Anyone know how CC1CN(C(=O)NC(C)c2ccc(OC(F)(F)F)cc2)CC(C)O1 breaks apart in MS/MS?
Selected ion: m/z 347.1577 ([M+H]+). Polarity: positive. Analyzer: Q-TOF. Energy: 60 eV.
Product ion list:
(68.9946 6)
(77.0387 49)
(97.0448 2)
(98.0968 21)
(102.0467 5)
(103.0548 100)
(116.1077 3)
(123.0609 6)
(149.0405 2)
(189.0522 12)
CCS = 182.9
